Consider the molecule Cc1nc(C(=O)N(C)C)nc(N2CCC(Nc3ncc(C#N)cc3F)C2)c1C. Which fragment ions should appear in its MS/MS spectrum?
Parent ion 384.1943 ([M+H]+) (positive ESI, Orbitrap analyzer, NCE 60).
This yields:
162.0462, 1.00 <C8H5FN3+>
190.0775, 0.77 <C10H9FN3+>
174.1027, 0.13 <C10H12N3+>
163.0979, 0.07 <C8H11N4+>
140.0819, 0.05
173.0512, 0.05 <C10H6FN2+>
188.0620, 0.05 <C10H7FN3+>
53.0386, 0.05 <C4H5+>
